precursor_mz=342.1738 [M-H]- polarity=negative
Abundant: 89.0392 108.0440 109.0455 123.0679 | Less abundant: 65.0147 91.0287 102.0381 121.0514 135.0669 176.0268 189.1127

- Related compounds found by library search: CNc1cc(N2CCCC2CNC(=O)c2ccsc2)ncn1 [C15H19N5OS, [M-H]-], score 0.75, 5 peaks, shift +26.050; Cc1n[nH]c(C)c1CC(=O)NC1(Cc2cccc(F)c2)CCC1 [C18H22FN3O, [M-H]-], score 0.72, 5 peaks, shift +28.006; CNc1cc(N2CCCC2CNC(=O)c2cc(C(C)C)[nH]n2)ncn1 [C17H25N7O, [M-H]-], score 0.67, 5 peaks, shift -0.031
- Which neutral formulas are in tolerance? C18H22FN5O (+0.7 ppm), C19H31Cl2N (-6.6 ppm), C12H27ClFN5O3 (+7.1 ppm), C20H25NO4 (+7.9 ppm); 37 CHNOPSFCl formulas within 10 ppm
- Write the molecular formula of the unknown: C18H22FN5O
- Key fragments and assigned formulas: 123.0679 C5H7N4-; 109.0455 C7H6F-; 89.0392 C7H5-
- Structure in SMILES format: CNc1cc(N2CCCC2CNC(=O)c2cc(F)ccc2C)ncn1
- Instrument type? Bruker timsTOF Pro 2
- Collision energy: 60 eV
- Collision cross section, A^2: 183.5
